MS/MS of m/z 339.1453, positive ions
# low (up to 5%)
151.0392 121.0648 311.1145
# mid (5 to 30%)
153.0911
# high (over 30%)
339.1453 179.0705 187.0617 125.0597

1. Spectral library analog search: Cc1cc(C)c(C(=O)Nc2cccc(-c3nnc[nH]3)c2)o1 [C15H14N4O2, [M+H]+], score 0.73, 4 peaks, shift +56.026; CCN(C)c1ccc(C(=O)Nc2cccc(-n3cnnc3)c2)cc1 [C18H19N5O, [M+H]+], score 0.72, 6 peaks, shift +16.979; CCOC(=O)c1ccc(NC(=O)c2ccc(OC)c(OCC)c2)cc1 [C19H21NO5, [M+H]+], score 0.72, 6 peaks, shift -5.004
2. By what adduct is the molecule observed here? [M+H]+
3. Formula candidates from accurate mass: C18H18N4O3 (+0.4 ppm), C11H24ClN6O2P (-2.0 ppm), C13H21F3N4OS (-2.3 ppm), C14H22F3N2O2P (+2.7 ppm), C16H23N2O4P (-4.5 ppm); 28 CHNOPSFCl formulas within 5 ppm
4. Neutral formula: C18H18N4O3
5. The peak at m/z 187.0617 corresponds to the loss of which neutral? C9H12O2
6. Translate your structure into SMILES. CCOc1ccc(C(=O)Nc2cccc(-c3ncn[nH]3)c2)cc1OC
7. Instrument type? Orbitrap ID-X
8. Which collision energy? NCE 20
